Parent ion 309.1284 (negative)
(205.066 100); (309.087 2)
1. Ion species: [M-H]-
2. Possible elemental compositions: C15H22N2O3S (+1.8 ppm), C8H19FN8O2S (+6.8 ppm), C15H19FN2O4 (+9.0 ppm); 37 CHNOPSFCl formulas within 10 ppm
3. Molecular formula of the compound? C15H22N2O3S
4. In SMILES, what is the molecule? CC(=O)N1CCC(NS(=O)(=O)CCc2ccccc2)CC1
5. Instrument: Bruker timsTOF Pro 2
6. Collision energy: 20 eV
7. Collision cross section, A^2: 186.4
